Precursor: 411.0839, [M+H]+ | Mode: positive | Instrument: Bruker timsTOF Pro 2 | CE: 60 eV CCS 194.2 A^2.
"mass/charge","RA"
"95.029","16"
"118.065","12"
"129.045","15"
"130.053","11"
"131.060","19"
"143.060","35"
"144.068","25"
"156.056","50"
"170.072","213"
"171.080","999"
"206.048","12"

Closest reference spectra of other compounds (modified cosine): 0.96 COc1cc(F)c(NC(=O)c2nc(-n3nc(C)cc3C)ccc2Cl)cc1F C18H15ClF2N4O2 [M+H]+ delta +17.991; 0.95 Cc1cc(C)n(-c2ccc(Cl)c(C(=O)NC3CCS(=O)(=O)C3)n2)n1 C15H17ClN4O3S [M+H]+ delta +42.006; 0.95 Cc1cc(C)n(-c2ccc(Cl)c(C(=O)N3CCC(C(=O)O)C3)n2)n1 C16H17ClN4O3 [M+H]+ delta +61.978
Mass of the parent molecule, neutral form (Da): 410.0757
Assigned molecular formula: C18H14ClF3N4O2
Major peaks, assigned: 170.072 C10H8N3+
Anyone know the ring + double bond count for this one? 12
Structure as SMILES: Cc1cc(C)n(-c2ccc(Cl)c(C(=O)Nc3ccc(OC(F)(F)F)cc3)n2)n1
